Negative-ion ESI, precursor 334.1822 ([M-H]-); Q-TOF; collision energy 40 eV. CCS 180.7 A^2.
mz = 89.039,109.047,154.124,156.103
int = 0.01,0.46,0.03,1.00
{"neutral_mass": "335.1897", "fragments": "156.103 C8H14NO2-, 154.124 C9H16NO-, 109.047 C7H6F-", "formula": "C19H26FNO3", "rdbe": "7", "smiles": "N1(C(=O)CC(C)Cc2cccc(F)c2)CCCC(CCC(=O)O)C1", "name": "3-{1-[4-(3-fluorophenyl)-3-methylbutanoyl]piperidin-3-yl}propanoic acid"}
